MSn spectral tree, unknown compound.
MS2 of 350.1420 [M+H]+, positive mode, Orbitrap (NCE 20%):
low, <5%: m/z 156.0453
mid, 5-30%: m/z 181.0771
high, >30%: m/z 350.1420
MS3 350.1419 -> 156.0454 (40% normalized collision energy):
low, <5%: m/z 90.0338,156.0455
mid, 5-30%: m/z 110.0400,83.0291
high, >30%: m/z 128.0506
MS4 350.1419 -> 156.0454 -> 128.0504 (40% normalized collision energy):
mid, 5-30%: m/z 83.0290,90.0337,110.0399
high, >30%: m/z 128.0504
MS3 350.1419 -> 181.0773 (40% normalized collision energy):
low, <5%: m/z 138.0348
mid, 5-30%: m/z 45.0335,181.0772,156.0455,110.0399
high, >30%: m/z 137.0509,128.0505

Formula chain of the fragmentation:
C16H18F2N5O2+ -(C7H8FN3O)-> C9H10FN2O+
1. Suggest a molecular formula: C16H17F2N5O2
2. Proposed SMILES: Cc1cc(C(=O)N2CCN(c3nc(C)c(F)c(=O)[nH]3)CC2)ncc1F
